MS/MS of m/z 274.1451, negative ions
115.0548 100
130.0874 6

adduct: [M-H]-
neutral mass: 275.1521
formula: C16H21NO3
smiles: CC(C)CC(NC(=O)C1Cc2ccccc2C1)C(=O)O
instrument: Bruker timsTOF Pro 2
collision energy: 60 eV
ccs: 174.8
